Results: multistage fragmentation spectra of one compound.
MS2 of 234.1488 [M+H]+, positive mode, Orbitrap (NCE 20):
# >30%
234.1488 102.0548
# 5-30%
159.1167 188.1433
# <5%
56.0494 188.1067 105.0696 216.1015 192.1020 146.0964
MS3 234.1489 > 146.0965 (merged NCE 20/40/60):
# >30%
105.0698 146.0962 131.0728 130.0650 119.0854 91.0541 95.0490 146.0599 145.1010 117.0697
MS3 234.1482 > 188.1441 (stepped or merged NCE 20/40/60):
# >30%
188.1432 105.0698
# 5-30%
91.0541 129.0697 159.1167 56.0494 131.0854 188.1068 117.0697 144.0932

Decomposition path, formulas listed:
C14H20NO2+ -(C4H8O2)-> C10H12N+
C14H20NO2+ -(CH2O2)-> C13H18N+
- Which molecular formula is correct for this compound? C14H19NO2
- Resolved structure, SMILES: c1ccc(C)c(C2CC(C)N(CC(=O)O)C2)c1
